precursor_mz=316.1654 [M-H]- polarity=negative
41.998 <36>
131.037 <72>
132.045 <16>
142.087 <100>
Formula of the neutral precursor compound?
C17H23N3O3
Give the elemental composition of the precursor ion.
C17H22N3O3-
Annotate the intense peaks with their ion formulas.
142.087 C7H12NO2-, 41.998 CNO-
What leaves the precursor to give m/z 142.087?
C10H10N2O
Key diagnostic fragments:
41.998 = cyanate
Annotated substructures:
alcohol; urea; benzene ring
Translate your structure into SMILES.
c1(C)noc(-c2ccccc2)c1NC(=O)NC(C)(C)C(C)(C)O
Known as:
3-(3-hydroxy-2,3-dimethylbutan-2-yl)-1-(3-methyl-5-phenyl-1,2-oxazol-4-yl)urea
Which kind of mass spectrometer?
Orbitrap ID-X
CE:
NCE 30
